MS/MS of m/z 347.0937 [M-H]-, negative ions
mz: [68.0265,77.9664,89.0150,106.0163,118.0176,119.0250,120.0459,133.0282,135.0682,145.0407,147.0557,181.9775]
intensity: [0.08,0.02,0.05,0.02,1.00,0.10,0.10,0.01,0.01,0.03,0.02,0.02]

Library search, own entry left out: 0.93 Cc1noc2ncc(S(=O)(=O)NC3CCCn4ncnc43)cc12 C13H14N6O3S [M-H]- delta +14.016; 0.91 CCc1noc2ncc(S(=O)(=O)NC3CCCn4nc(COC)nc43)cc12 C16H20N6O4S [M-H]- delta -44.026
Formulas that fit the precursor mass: C10H19ClF2N4O5 (-0.7 ppm), C22H20S2 (+1.0 ppm), C14H16N6O3S (+1.5 ppm), C12H18F5N2O2P (-4.7 ppm); 104 CHNOPSFCl formulas within 10 ppm
What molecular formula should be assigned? C14H16N6O3S
Propose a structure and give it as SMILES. c12cc(S(=O)(=O)NC3CCCn4ncnc43)cnc1onc2CC
Instrument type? Bruker timsTOF Pro 2
Which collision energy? 60 eV
Collision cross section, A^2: 176.7
